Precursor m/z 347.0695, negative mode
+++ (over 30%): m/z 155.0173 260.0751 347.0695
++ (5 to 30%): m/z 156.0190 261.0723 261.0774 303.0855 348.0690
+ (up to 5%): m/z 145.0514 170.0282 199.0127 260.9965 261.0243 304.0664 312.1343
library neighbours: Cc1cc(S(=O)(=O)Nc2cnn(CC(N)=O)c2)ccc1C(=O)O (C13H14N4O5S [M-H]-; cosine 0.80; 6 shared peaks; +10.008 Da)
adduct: [M-H]-
neutral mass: 348.0780
candidate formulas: C9H21N2O8PS (+3.3 ppm), C16H16N2O5S (-3.5 ppm), C10H22Cl2N4O3S (-6.3 ppm), C17H14F2N2O2S (+6.8 ppm); 113 CHNOPSFCl formulas within 10 ppm
formula: C16H16N2O5S
neutral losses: CHNO (isocyanic acid) to 304.0664
groups: carboxylic acid; amide; sulfonamide; benzene ring
name: 3-{[carbamoyl(phenyl)methyl]sulfamoyl}-2-methylbenzoic acid
smiles: Cc1c(C(=O)O)cccc1S(=O)(=O)NC(C(N)=O)c1ccccc1
instrument: Bruker timsTOF Pro 2
collision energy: 20 eV
ccs: 190.6
